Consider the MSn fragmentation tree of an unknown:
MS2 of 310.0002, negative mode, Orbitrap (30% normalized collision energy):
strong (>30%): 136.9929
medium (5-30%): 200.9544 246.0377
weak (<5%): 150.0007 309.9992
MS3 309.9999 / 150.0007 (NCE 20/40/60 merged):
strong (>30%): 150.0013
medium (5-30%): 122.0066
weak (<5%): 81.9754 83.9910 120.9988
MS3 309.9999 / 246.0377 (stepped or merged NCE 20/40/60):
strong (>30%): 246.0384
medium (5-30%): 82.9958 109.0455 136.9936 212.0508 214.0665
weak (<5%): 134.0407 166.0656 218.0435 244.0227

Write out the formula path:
C13H9FNO3S2-, minus O2S gives C13H9FNOS-
1. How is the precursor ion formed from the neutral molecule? [M-H]-
2. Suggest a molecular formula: C13H10FNO3S2
3. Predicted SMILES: O=C1CS(=O)(=O)N(Cc2cccc(F)c2)c2ccsc21
4. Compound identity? 1-(3-fluorobenzyl)-1H-thieno[3,2-c][1,2]thiazin-4(3H)-one 2,2-dioxide
